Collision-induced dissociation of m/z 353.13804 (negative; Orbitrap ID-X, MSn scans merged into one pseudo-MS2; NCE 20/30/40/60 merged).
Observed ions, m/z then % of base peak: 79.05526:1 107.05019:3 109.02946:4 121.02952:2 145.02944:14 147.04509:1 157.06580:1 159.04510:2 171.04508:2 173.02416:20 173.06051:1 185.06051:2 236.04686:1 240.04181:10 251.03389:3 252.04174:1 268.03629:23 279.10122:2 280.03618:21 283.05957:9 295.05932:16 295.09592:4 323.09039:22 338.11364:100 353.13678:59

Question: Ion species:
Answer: [M-H]-
Question: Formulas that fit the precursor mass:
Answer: C22H23FOS (-0.1 ppm), C16H26Cl2F2N2 (+3.4 ppm), C21H22O5 (-4.0 ppm); 38 CHNOPSFCl formulas within 5 ppm
Question: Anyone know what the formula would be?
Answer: C21H22O5
Question: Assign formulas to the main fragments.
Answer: 338.11364 C20H18O5-, 323.09039 C19H15O5-, 295.09592 C18H15O4-, 283.05957 C16H11O5-, 268.03629 C15H8O5-, 240.04181 C14H8O4-, 173.02416 C10H5O3-, 145.02944 C9H5O2-
Question: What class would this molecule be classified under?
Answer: Phenylpropanoids and polyketides / 2-arylbenzofuran flavonoids
Question: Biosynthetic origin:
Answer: Shikimates and Phenylpropanoids > Isoflavonoids > 2-arylbenzofurans
Question: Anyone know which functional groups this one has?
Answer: phenol, methoxy, benzene ring, furan, prenyl
Question: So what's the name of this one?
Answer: Gancaonin I
Question: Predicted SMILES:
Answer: C(C=C(C)C)c1c(OC)cc2oc(-c3ccc(O)cc3O)cc2c1OC
Question: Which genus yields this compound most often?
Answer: Glycyrrhiza
